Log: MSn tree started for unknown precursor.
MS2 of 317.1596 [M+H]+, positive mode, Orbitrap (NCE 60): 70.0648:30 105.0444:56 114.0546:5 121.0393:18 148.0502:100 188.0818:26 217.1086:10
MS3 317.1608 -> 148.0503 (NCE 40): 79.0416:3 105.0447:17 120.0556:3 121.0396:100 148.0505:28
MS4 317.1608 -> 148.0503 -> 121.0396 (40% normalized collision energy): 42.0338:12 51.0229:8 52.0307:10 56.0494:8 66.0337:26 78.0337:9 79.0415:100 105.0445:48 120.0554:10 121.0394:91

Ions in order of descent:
C16H21N4O3+ -(C9H15NO2)-> C7H6N3O+ -(CHN)-> C6H5N2O+
- From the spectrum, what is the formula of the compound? C16H20N4O3
- Structure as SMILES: CC(C)(C)OC(=O)N1CCCC1c1nc(-c2ccncc2)no1
